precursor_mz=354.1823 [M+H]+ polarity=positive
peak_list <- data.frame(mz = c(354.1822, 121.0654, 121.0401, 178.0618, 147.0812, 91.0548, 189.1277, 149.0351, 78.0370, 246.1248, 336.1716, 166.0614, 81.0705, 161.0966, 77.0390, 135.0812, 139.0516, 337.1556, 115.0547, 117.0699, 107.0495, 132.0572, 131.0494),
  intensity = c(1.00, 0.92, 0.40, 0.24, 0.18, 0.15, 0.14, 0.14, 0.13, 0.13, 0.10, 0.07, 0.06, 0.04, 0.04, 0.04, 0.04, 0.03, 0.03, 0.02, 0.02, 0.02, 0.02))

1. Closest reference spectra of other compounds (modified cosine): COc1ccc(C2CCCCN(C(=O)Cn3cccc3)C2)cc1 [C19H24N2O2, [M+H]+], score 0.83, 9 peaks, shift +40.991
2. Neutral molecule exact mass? 353.1739
3. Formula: C20H23N3O3
4. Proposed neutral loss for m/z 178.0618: C12H16O
5. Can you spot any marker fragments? 91.0548 = benzyl/tropylium
6. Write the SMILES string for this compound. COc1ccc(C2CCCCCN2C(=O)c2ccc(C(N)=O)cn2)cc1
7. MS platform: Bruker timsTOF Pro 2
8. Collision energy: 20/40/60 eV combined
9. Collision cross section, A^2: 178.5
